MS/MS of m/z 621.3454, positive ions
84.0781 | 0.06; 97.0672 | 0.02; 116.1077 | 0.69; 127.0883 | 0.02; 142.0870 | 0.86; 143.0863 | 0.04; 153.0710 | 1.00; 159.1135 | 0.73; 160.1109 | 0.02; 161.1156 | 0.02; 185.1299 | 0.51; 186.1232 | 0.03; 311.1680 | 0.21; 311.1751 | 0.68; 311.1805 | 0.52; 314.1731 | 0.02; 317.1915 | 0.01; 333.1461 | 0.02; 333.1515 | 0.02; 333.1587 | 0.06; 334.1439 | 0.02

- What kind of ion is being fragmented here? [2M+H]+
- Based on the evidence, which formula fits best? C16H23FN2O3
- Formula, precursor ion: C32H47F2N4O6+
- SMILES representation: CC(NC(=O)N1CCC(OC)CC1)c1c(F)cccc1OC
- Which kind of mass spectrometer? Bruker timsTOF Pro 2
- Collision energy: 40 eV
- CCS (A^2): 247.5
